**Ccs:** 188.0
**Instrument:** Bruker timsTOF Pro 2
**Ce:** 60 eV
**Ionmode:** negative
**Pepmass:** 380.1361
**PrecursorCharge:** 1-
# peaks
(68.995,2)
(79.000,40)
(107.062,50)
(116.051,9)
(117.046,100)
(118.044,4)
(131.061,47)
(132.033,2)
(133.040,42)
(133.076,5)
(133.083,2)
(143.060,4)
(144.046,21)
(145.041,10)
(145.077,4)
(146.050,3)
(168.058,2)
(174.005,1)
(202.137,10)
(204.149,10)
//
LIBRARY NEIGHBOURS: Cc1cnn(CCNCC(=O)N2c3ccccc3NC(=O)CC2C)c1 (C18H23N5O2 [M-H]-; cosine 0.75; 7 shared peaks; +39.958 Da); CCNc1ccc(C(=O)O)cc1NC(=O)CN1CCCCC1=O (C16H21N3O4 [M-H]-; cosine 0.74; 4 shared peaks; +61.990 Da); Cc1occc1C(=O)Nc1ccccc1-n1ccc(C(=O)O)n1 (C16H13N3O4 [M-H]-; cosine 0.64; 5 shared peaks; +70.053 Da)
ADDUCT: [M+Cl]-
CANDIDATE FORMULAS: C16H22F3N3O2 (+0.8 ppm), C9H19F4N9O (+5.3 ppm), C11H23N9O2S (-8.2 ppm); 46 CHNOPSFCl formulas within 10 ppm
FORMULA: C16H22F3N3O2
FRAGMENTS: 131.061 C8H7N2-; 117.046 C7H5N2-; 107.062 C6H7N2-
NAME: N-{2-[(1-methylpiperidin-4-yl)amino]phenyl}-2-(2,2,2-trifluoroethoxy)acetamide
SMILES: C(OCC(=O)Nc1ccccc1NC1CCN(C)CC1)C(F)(F)F
